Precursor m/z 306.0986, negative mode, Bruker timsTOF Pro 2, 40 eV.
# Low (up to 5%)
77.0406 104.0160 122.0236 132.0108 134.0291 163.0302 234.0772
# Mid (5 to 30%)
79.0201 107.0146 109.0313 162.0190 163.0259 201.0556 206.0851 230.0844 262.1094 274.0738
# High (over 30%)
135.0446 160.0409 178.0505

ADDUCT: [M-H]-
FORMULA: C15H17NO6
SMILES: COC1(C(=O)O)CCN(C(=O)c2ccc3c(c2)OCCO3)C1
